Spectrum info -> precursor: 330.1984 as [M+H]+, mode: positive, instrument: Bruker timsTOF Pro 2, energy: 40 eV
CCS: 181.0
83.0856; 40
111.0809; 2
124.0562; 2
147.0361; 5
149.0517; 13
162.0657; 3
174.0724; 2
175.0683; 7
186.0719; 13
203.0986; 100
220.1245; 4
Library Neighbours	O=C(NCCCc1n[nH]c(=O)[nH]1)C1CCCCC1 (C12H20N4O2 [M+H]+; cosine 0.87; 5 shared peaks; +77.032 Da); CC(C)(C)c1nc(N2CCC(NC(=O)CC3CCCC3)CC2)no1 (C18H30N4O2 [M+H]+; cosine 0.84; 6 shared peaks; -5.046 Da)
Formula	C19H24FN3O
Fragments	203.0986 C12H12FN2+, 186.0719 C12H9FN+, 83.0856 C6H11+
Smiles	N#Cc1cc(F)ccc1N1CCC(NC(=O)CC2CCCC2)CC1
